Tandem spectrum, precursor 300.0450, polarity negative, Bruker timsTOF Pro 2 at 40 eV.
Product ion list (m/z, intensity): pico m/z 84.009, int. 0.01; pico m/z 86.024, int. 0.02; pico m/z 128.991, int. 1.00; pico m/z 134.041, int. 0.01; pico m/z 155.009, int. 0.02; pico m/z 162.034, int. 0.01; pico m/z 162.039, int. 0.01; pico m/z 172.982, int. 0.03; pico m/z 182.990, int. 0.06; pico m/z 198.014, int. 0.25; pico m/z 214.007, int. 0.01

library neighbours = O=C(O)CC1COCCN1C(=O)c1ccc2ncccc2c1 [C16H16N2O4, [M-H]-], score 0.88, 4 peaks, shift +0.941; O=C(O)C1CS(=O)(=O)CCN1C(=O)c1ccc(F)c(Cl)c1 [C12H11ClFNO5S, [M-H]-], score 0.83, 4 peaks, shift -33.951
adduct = [M-H]-
neutral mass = 301.0517
formula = C13H13ClFNO4
name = 2-[4-(3-chloro-4-fluorobenzoyl)morpholin-3-yl]acetic acid
smiles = c1cc(F)c(Cl)cc1C(=O)N1CCOCC1CC(=O)O
